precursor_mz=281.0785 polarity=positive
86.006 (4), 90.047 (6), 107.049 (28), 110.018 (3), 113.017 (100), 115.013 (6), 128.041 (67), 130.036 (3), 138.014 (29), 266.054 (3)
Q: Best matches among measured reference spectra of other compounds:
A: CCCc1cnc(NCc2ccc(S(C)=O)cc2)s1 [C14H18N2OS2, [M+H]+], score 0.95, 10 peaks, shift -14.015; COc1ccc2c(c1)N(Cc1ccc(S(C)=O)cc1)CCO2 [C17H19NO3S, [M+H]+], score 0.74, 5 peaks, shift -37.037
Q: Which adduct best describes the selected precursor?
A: [M+H]+
Q: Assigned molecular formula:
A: C13H16N2OS2
Q: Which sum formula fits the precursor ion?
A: C13H17N2OS2+
Q: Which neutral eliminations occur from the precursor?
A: CH3 (a methyl radical) to 266.054
Q: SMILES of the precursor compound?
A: CCc1cnc(NCc2ccc(S(C)=O)cc2)s1
Q: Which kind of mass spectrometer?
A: Bruker timsTOF Pro 2
Q: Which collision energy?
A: 40 eV
Q: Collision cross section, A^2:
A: 168.6
